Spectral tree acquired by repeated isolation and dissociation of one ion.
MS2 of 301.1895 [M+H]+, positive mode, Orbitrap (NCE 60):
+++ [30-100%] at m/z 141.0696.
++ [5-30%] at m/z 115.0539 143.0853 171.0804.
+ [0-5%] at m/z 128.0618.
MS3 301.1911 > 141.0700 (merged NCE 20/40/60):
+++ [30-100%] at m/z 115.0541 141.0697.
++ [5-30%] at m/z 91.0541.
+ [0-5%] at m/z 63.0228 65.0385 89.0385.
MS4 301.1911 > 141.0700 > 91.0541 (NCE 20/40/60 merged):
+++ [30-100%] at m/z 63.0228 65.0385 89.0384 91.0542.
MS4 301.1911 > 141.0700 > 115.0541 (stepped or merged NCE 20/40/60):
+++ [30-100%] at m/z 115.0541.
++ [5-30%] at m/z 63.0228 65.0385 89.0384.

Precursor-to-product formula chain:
C18H25N2O2+ -(C7H16N2O2)-> C11H9+ -(C4H2)-> C7H7+
C18H25N2O2+ -(C7H16N2O2)-> C11H9+ -(C2H2)-> C9H7+
1. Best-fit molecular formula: C18H24N2O2
2. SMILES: O(C)c1ccc2ccccc2c1CNCCN1CCOCC1
